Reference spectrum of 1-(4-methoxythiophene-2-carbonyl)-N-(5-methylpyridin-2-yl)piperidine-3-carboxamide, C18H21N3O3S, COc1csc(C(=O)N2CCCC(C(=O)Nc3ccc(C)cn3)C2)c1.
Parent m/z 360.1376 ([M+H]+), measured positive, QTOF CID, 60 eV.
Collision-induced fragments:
68.980;4
69.988;5
85.011;3
92.050;4
97.982;47
109.076;5
113.006;4
141.001;100
142.998;5
